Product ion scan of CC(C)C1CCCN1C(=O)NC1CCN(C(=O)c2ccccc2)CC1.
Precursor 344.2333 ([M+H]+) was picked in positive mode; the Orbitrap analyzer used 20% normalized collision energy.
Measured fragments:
140.1068 100 | 114.1275 46 | 231.1129 35 | 187.1229 27 | 344.2332 7 | 84.0806 6 | 105.0334 3 | 205.1336 2
